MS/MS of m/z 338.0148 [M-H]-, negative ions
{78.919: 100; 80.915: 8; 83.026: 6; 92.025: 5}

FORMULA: C13H14BrN3O3
FRAGMENTS: 92.025 C4H2N3-, 83.026 C3H3N2O-, 78.919 Br-
NAME: 2-{[(3-bromophenyl)methyl][(4-methyl-1,2,5-oxadiazol-3-yl)methyl]amino}acetic acid
SMILES: Cc1nonc1CN(CC(=O)O)Cc1cccc(Br)c1
INSTRUMENT: Bruker timsTOF Pro 2
COLLISION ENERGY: 60 eV
CCS: 171.1
